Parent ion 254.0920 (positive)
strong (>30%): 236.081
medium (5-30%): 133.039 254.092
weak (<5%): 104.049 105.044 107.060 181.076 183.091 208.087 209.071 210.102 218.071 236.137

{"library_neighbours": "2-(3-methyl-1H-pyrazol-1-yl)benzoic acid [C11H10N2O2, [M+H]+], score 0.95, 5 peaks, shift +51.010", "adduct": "[M+H]+", "formula": "C14H11N3O2", "precursor_ion": "C14H12N3O2+", "fragments": "236.081 C14H10N3O+; 208.087 C13H10N3+", "neutral_losses": "H2O (water) to 236.081, CH2O2 (formic acid (or H2O + CO)) to 208.087", "smiles": "O=C(O)c1c[nH]cc1-c1cnn(-c2ccccc2)c1", "name": "4-(1-phenyl-1H-pyrazol-4-yl)-1H-pyrrole-3-carboxylic acid", "instrument": "Orbitrap ID-X", "collision_energy": "NCE 30"}
